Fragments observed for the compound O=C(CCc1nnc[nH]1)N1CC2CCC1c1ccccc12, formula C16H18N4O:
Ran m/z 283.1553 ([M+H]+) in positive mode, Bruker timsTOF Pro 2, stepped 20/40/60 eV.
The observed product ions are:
Peak m/z | 143.0861 | 283.1560 | 128.0626 | 96.0564 | 124.0511 | 160.1127 | 127.0547 | 115.0551 | 141.0719
intensity | 999 | 931 | 814 | 614 | 589 | 279 | 142 | 82 | 46
